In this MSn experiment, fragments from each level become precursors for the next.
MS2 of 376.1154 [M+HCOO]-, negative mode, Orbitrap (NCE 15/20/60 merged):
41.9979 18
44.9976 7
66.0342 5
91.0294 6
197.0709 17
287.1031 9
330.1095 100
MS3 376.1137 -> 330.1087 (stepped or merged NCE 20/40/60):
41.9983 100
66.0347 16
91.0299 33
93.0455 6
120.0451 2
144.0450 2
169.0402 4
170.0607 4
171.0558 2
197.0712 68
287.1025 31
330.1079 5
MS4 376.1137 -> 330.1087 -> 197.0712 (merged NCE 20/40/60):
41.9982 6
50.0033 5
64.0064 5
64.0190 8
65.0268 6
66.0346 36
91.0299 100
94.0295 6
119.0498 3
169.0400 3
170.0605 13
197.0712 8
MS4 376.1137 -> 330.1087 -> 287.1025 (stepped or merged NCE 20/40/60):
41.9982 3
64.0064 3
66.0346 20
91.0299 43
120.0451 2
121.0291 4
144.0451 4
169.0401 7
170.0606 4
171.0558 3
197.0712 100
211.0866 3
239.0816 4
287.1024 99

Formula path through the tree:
C17H18N3O7- -(CH2O2)-> C16H16N3O5- -(CHNO)-> C15H15N2O4-
Q: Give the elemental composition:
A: C16H17N3O5
Q: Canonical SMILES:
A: O=C(Nc1ccn(C2CC(O)C(CO)O2)c(=O)n1)c1ccccc1
Q: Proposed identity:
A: N4-Benzoyl-2'-deoxycytidine
